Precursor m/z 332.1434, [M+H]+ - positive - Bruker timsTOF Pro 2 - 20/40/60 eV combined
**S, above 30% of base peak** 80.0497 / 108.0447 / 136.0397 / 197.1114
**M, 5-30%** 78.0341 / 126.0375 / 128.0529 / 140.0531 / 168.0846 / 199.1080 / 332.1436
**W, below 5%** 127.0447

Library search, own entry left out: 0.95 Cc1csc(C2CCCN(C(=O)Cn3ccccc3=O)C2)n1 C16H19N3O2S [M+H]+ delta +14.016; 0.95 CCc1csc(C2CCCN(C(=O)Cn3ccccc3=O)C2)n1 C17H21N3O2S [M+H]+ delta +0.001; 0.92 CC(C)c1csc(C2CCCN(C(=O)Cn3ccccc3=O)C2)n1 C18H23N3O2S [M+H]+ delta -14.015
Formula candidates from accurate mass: C17H21N3O2S (+2.0 ppm), C14H20ClF2N5 (-4.2 ppm), C10H24ClFN5O2P (+6.4 ppm), C8H20F2N7O3P (+8.4 ppm), C10H26N3O5PS (+9.2 ppm); 53 CHNOPSFCl formulas within 10 ppm
Empirical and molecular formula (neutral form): C17H21N3O2S
Candidate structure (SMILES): Cc1nc(C2CCCN(C(=O)Cn3ccccc3=O)C2)sc1C
